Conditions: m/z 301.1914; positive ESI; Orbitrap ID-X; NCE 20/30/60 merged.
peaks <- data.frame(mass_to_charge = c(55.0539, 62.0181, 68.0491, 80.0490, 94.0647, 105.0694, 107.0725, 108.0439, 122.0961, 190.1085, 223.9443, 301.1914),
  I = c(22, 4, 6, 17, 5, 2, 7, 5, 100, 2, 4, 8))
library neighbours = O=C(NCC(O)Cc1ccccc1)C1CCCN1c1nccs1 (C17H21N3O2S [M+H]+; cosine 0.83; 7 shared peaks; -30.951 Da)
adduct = [M+H]+
formula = C18H24N2O2
smiles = CC(C)Oc1ccc(NC(=O)C(C(C)C)n2cccc2)cc1
